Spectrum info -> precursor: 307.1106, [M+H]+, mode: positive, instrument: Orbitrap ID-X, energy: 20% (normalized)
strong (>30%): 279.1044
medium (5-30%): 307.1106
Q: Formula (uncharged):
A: C16H11FN6
Q: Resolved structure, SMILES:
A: n1(-c2ccc(F)cc2)nnnc1-c1cnc2ccccc2c1N
Q: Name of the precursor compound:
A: 3-[1-(4-fluorophenyl)-1H-tetraazol-5-yl]-4-quinolinylamine
